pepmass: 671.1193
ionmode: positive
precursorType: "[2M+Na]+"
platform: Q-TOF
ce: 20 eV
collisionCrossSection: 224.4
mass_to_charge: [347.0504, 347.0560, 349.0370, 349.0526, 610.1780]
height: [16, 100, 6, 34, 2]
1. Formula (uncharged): C13H13ClF4N2O
2. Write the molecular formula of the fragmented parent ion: C26H26Cl2F8N4NaO2+
